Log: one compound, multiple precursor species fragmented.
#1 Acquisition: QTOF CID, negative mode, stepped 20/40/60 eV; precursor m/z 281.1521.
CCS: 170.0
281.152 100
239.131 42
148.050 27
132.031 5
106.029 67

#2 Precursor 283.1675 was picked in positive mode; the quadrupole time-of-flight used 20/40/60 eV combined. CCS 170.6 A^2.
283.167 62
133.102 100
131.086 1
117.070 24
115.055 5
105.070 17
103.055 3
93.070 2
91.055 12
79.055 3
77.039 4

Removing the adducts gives 282.1594 from 281.1521 as [M-H]-; 282.1602 from 283.1675 as [M+H]+.
formula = C15H18N6
fragments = from the [M-H]- precursor, 148.050 C5H4N6-; 132.031 C5H2N5-
smiles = C(C)(C)c1cccc(Cn2cnc3c(N)nc(N)nc32)c1
name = 9-{[3-(propan-2-yl)phenyl]methyl}-9H-purine-2,6-diamine
